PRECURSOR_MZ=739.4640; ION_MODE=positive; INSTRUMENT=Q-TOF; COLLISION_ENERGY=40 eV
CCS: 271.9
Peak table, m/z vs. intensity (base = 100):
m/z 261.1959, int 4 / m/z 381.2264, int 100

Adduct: [2M+Na]+
Formula: C20H30N4O2
Smiles: CCc1nc(C2CCCN2CC(=O)NC2C3CC4CC(C3)CC2C4)no1
